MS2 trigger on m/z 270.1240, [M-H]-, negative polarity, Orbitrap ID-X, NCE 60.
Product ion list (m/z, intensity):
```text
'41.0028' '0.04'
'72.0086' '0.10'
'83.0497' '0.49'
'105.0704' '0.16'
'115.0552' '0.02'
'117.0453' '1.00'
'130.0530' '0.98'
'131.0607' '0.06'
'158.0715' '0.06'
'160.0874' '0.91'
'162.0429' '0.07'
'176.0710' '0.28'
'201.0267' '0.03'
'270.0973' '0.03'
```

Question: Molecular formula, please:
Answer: C15H17N3O2
Question: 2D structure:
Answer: CC1=C(C(=O)N(C)Cc2nc3ccccc3[nH]2)CCO1
